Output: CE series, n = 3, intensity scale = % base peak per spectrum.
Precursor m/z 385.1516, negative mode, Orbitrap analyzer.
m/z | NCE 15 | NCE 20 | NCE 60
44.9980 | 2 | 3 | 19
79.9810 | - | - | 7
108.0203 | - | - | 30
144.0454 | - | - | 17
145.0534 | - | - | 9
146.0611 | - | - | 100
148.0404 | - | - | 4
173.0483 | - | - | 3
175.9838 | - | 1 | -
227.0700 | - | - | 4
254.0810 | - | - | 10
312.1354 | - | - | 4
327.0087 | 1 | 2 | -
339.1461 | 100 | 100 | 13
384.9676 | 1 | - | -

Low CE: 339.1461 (C18H19N4O3-) most intense. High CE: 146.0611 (C9H8NO-) most intense.
Note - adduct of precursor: [M+HCOO]-. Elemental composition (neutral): C18H20N4O3. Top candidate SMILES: c1(NC(=O)c2ccc3c(c2)CCC(=O)N3)cnn(CC2CCCO2)c1.
